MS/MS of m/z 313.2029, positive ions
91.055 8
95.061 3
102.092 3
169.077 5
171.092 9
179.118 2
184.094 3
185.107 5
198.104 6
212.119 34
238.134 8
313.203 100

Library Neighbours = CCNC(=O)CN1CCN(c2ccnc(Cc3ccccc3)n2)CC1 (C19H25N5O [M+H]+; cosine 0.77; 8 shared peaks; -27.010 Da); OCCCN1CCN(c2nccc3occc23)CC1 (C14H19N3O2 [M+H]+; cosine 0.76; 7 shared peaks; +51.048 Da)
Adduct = [M+H]+
Neutral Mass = 312.1950
Formula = C18H24N4O
Precursor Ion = C18H25N4O+
Fragments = 238.134 C15H16N3+, 212.119 C13H14N3+, 198.104 C12H12N3+, 171.092 C11H11N2+, 91.055 C7H7+
Diagnostic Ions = 91.055 = benzyl/tropylium
Smiles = OCCCN1CCN(c2ccnc(Cc3ccccc3)n2)CC1
Name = 3-[4-(2-benzylpyrimidin-4-yl)piperazin-1-yl]propan-1-ol
Instrument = Bruker timsTOF Pro 2
Collision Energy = 20/40/60 eV combined
Ccs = 185.1
